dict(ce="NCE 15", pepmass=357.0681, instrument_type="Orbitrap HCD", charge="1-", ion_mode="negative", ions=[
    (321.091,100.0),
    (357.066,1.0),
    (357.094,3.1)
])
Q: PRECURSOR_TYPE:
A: [M+Cl]-
Q: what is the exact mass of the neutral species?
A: 322.0987
Q: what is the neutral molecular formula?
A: C15H18N2O4S
Q: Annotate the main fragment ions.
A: 321.091 C15H17N2O4S-
Q: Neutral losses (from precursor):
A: ClH (hydrogen chloride) to 321.091
Q: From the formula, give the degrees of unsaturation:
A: 8
Q: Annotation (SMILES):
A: Cc1ccc(S(=O)(=O)NCCCNC(=O)c2ccco2)cc1
